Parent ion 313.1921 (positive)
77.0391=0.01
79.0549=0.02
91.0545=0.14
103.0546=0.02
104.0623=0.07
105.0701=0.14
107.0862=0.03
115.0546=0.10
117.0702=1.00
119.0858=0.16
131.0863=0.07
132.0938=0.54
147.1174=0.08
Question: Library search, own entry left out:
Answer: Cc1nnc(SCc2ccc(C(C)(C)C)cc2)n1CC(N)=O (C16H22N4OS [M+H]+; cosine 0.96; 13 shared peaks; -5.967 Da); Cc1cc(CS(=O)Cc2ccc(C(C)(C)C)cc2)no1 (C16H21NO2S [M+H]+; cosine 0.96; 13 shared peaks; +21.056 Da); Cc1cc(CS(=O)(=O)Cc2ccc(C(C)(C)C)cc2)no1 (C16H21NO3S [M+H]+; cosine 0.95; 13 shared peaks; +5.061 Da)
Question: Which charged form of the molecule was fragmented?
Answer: [M+H]+
Question: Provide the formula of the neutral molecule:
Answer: C19H24N2O2
Question: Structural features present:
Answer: amide; benzene ring; pyridine
Question: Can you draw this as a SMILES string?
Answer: c1(C(=O)N(C)Cc2ccc(C(C)(C)C)cc2)c[nH]c(C)cc1=O
Question: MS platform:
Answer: Bruker timsTOF Pro 2
Question: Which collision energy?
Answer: 60 eV
Question: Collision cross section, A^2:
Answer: 182.2
